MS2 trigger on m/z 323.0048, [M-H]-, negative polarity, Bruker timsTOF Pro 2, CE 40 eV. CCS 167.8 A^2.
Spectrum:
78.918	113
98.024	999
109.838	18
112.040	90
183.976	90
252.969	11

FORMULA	C13H13BrN2O3
GROUPS	amide, imide, benzene ring, aryl bromide
SMILES	Cc1cc(NC(=O)CN2C(=O)CCC2=O)ccc1Br
